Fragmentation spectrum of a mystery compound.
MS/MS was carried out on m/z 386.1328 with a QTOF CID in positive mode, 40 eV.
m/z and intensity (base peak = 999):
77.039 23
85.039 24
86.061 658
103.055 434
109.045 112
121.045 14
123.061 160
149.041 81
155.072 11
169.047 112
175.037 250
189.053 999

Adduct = [M+H]+
Precursor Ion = C17H19F3N3O4+
Fragments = 189.053 C9H8F3O+; 175.037 C8H6F3O+; 103.055 C8H7+; 86.061 C4H8NO+
Formula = C17H18F3N3O4
Smiles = Cc1noc(C2COCCN2C(=O)CCc2ccccc2OC(F)(F)F)n1
